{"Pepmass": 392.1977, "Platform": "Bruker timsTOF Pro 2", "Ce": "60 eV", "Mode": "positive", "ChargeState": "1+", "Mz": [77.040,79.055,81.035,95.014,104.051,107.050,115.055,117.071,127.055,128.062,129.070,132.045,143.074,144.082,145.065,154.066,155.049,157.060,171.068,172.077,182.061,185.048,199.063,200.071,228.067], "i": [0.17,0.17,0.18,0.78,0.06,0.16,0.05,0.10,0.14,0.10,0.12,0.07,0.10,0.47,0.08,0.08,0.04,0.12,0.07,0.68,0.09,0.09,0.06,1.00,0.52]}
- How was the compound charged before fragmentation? [M+H]+
- What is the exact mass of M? 391.1896
- What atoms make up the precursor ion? C23H26N3O3+
- Interpreted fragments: 200.071 C12H10NO2+; 172.077 C11H10NO+; 95.014 C5H3O2+
- Assign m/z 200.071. C12H10NO2+
- From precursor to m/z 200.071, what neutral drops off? C11H16N2O
- Which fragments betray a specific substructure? 77.040 = phenyl
- Formula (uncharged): C23H25N3O3
- What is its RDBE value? 13
- What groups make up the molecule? amide, tertiary amine, benzene ring, furan
- What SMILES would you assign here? O=C(NCC(c1ccccc1)N(C)C)c1ccc(C)c(NC(=O)c2ccco2)c1
